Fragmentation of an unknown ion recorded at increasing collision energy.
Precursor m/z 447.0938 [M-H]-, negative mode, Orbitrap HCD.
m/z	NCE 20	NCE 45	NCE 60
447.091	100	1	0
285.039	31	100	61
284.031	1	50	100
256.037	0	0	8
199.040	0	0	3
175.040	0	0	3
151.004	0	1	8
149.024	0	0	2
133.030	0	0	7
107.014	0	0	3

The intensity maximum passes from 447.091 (C21H19O11-) at low energy to 284.031 (C15H8O6-) at high energy.
- Top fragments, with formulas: 284.031 C15H8O6-
- Neutral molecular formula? C21H20O11
- Predicted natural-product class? Shikimates and Phenylpropanoids; Flavonoids
- Structure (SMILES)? O=c1cc(-c2ccc(O)c(O)c2)oc2cc(OC3OC(CO)C(O)C(O)C3O)cc(O)c12
- Give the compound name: Cynaroside
